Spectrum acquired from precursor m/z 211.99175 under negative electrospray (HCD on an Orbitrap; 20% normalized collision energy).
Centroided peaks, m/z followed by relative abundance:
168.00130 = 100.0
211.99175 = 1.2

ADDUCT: [M-H]-
FORMULA: C9H5ClFNO2
GROUPS: carboxylic acid, benzene ring, indole, aryl fluoride, aryl chloride
SMILES: O=C(O)c1[nH]c2ccc(F)cc2c1Cl
